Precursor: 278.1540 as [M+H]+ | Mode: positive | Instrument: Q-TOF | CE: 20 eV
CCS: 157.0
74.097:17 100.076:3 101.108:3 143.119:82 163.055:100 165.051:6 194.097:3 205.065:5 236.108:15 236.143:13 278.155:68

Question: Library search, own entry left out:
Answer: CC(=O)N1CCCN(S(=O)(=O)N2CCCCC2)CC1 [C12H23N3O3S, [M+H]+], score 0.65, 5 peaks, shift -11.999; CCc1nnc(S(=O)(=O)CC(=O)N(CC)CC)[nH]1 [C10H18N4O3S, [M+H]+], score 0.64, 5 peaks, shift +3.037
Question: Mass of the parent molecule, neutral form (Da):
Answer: 277.1460
Question: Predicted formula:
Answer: C11H23N3O3S
Question: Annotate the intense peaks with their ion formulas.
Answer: 236.143 C9H22N3O2S+, 236.108 C8H18N3O3S+, 205.065 C7H13N2O3S+, 194.097 C6H16N3O2S+, 163.055 C5H11N2O2S+, 143.119 C7H15N2O+, 101.108 C5H13N2+, 74.097 C4H12N+
Question: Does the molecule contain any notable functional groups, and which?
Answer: amide; sulfonamide
Question: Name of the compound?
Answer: 4-acetyl-N-methyl-N-(propan-2-yl)-1,4-diazepane-1-sulfonamide
Question: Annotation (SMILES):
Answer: CC(=O)N1CCCN(S(=O)(=O)N(C)C(C)C)CC1
